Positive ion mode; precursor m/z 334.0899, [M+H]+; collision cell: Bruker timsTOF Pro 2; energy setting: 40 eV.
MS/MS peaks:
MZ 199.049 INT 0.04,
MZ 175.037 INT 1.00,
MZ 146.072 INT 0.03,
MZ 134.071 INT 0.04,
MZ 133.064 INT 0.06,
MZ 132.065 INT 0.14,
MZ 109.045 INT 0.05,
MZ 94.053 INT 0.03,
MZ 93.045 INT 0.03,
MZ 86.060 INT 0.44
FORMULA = C14H14F3NO5
NAME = 4-{2-[4-(trifluoromethoxy)phenyl]acetyl}morpholine-2-carboxylic acid
SMILES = O=C(O)C1CN(C(=O)Cc2ccc(OC(F)(F)F)cc2)CCO1
